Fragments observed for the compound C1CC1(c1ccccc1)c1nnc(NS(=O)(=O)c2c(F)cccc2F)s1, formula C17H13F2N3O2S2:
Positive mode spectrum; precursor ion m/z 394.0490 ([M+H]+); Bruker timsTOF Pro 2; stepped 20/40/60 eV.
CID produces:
mzs = [103.054,115.055,117.068,128.061,129.067,130.066,142.065,143.073,147.026,148.025,149.040,157.076,160.028,174.038,176.050,189.040,202.044,216.059,217.067,394.050];
intensities = [4,11,7,4,7,21,5,16,15,12,11,4,4,51,17,6,5,7,16,100];
CCS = 185.5
